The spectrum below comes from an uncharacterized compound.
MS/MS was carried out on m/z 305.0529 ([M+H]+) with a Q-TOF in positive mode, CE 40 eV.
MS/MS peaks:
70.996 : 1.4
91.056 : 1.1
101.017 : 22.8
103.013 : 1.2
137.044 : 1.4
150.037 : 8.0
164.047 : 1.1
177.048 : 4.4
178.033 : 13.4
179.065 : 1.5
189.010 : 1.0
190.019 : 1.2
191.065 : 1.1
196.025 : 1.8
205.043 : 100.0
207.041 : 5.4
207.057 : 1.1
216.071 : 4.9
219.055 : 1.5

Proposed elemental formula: C13H12N4OS2
Best-matching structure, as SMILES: Cc1cc(C)c2nc(NC(=O)c3snnc3C)sc2c1
Q: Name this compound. N-(4,6-dimethyl-1,3-benzothiazol-2-yl)-4-methyl-1,2,3-thiadiazole-5-carboxamide
